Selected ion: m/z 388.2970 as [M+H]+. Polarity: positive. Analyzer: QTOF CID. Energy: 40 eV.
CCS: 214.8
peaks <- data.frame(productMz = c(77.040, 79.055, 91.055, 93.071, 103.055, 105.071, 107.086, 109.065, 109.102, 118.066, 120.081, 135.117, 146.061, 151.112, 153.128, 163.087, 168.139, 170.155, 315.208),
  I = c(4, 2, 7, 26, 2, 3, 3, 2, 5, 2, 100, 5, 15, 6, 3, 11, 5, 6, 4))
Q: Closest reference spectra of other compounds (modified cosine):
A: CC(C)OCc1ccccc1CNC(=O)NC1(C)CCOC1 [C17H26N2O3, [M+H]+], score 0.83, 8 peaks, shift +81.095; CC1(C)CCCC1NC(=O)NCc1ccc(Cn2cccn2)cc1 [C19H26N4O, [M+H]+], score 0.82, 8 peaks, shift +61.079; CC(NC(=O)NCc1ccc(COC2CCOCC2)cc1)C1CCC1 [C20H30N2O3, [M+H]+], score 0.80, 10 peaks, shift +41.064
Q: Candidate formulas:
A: C23H37N3O2 (+3.0 ppm), C18H38ClN7 (+5.2 ppm), C20H41N3O2S (-5.7 ppm), C18H35F2N7 (-6.4 ppm), C28H37N (-7.4 ppm); 16 CHNOPSFCl formulas within 10 ppm
Q: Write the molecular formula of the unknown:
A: C23H37N3O2
Q: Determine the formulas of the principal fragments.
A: 146.061 C9H8NO+; 120.081 C8H10N+; 93.071 C7H9+
Q: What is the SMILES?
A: CCN(CC)Cc1ccc(CNC(=O)NC2CCC3(CCOCC3)CC2)cc1
